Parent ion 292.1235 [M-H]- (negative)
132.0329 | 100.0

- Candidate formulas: C12H21ClFN3O2 (+0.5 ppm), C13H19N5OS (-0.9 ppm), C15H20ClN3O (+4.4 ppm), C13H16FN5O2 (+6.7 ppm); 22 CHNOPSFCl formulas within 10 ppm
- What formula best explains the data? C13H19N5OS
- Structure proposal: CCN(CC)CCSc1nnnn1-c1ccc(O)cc1
- Instrument: Bruker timsTOF Pro 2
- CE: 20 eV
- Collision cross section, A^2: 170.4
